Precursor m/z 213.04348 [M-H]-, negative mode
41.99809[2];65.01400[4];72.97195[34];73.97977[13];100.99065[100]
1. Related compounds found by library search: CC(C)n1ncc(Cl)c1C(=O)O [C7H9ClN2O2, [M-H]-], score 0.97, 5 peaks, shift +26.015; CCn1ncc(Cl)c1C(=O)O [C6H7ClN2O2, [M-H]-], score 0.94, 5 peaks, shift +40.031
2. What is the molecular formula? C9H11ClN2O2
3. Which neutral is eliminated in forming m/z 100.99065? C6H8O2
4. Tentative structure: C1CCC(n2ncc(Cl)c2C(=O)O)C1
5. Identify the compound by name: 4-chloro-1-cyclopentyl-1H-pyrazole-5-carboxylic acid
6. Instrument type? Orbitrap ID-X
7. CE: 60% (normalized)
